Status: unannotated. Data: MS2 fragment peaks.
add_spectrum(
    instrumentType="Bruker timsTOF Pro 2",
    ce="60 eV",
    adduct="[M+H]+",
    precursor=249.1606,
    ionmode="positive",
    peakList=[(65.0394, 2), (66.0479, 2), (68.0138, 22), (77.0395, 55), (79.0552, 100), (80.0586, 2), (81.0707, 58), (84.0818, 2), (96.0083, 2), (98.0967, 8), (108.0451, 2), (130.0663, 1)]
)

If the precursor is [M+H]+, then M = 249.1606 - 1.0073 = 248.1533 Da.
10 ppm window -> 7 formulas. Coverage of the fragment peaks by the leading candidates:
C11H21FN2O3 -1.2 ppm, 98%
C14H20N2O2 +3.4 ppm, 99%
C7H17FN8O +9.6 ppm, 98%
Equal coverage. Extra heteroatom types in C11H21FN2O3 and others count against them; C14H20N2O2 stands (+3.4 ppm, RDBE 6).
Explaining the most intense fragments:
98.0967 C6H12N+, loss of C8H9NO2
81.0707 C6H9+, loss of C8H12N2O2
79.0552 C6H7+, loss of C8H14N2O2
77.0395 C6H5+, loss of C8H16N2O2
68.0138 C3H2NO+, loss of C11H19NO
Confirmed: CC(C)(C)c1nocc1C(=O)N1C2CCC1CC2 (C14H20N2O2).
